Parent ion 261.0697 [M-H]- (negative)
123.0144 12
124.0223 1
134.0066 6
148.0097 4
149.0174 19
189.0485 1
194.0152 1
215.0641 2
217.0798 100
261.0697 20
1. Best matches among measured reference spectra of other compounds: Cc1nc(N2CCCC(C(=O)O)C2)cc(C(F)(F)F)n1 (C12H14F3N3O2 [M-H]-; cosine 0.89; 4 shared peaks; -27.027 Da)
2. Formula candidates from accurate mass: C10H12F2N2O4 (+1.8 ppm), C13H14N2O2S (-2.4 ppm), C7H17Cl2FN4O (+2.4 ppm), C6H17ClFN4O2P (+3.1 ppm); 17 CHNOPSFCl formulas within 5 ppm
3. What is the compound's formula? C13H14N2O2S
4. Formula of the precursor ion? C13H13N2O2S-
5. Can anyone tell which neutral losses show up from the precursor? CO2 (carbon dioxide) to 217.0798
6. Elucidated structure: O=C(O)C1CCN(c2nc3ccccc3s2)CC1
7. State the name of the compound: 1-(1,3-benzothiazol-2-yl)piperidine-4-carboxylic acid
8. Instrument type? Orbitrap ID-X
9. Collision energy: NCE 30
